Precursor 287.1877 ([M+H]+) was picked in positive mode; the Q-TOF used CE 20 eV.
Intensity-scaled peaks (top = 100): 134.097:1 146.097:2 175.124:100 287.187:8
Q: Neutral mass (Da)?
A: 286.1794
Q: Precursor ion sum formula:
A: C16H23N4O+
Q: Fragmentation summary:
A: 175.124 C11H15N2+
Q: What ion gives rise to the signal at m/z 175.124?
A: C11H15N2+
Q: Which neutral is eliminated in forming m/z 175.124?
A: C5H8N2O
Q: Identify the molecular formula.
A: C16H22N4O
Q: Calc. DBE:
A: 8
Q: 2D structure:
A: C1c2ccccc2N(C)CCN1Cc1nnc(C(C)C)o1
